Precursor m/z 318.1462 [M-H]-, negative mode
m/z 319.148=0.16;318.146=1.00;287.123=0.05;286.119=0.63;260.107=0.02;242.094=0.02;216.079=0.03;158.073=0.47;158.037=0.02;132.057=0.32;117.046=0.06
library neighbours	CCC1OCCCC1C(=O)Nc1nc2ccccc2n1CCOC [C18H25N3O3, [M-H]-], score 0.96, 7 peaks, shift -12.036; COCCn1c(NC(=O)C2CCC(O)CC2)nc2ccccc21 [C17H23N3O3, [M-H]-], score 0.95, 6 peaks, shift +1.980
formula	C16H21N3O4
groups	amide, methoxy, benzene ring, imidazole
smiles	c1cccc2nc(NC(=O)C3OCCOC3C)n(CCOC)c12
name	rac-(2R,3R)-N-[1-(2-methoxyethyl)-1H-1,3-benzodiazol-2-yl]-3-methyl-1,4-dioxane-2-carboxamide
instrument	Bruker timsTOF Pro 2
collision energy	stepped 20/40/60 eV
ccs	176.5
